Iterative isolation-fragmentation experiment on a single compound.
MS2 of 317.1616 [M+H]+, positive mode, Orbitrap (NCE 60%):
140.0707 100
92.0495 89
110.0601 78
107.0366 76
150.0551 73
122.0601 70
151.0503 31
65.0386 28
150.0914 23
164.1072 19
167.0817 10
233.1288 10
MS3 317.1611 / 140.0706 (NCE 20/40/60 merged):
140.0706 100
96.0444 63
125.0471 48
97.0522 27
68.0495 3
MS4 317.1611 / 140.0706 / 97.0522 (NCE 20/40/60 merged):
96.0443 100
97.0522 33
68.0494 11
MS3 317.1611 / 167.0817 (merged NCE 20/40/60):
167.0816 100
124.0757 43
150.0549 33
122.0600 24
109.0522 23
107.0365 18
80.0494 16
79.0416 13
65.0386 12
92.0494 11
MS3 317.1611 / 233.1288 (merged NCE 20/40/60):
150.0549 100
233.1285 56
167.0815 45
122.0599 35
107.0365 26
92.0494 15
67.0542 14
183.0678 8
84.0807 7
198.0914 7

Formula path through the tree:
C16H21N4O3+, minus C8H10N2O gives C8H11N2O2+
C16H21N4O3+, minus C3H4N2O gives C13H17N2O2+
{"formula": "C16H20N4O3", "smiles": "C1(NC(=O)c2cncc(OC)c2C)CCCC1Oc1cn[nH]c1"}
